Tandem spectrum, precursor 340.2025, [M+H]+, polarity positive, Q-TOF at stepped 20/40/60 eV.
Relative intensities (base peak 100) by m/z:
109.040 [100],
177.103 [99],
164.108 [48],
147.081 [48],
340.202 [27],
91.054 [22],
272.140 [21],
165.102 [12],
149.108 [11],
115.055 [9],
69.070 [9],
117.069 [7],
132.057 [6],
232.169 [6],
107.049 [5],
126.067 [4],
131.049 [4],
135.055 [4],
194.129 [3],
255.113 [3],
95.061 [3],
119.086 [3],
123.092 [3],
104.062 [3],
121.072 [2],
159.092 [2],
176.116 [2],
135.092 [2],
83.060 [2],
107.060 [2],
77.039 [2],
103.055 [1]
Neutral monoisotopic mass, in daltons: 339.1947. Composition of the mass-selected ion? C20H26N3O2+. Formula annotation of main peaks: 177.103 C10H13N2O+; 164.108 C10H14NO+; 147.081 C10H11O+; 109.040 C5H5N2O+; 91.054 C7H7+. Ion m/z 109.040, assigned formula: C5H5N2O+. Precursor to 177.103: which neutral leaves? C10H13NO. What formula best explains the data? C20H25N3O2. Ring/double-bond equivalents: 10. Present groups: amide, methoxy, benzene ring, pyrazole. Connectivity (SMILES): COc1ccc(C2(NC(=O)c3cc(C)n(C(C)C4CC4)n3)CC2)cc1. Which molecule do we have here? 1-(1-cyclopropylethyl)-N-[1-(4-methoxyphenyl)cyclopropyl]-5-methyl-1H-pyrazole-3-carboxamide.
